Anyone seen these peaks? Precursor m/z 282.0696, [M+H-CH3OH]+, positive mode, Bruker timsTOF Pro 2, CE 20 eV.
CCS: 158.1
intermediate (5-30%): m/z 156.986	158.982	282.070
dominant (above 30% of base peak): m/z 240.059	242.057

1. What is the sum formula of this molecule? C15H17ClFNO3
2. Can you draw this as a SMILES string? COC(=O)CC1CCCCN1C(=O)c1cc(Cl)ccc1F
